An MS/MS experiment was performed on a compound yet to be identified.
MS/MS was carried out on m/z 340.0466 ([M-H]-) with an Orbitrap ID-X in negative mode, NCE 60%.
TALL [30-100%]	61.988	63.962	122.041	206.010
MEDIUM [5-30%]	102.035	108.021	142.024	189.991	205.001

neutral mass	341.0533
fragments	206.010 C7H6F2NO2S-; 205.001 C7H5F2NO2S-; 189.991 C7H4F2O2S-; 102.035 C7H4N-; 63.962 O2S-
formula	C15H13F2NO4S
groups	carboxylic acid, sulfonamide, benzene ring
smiles	O=C(O)c1cccc(CNS(=O)(=O)c2ccc(C(F)F)cc2)c1
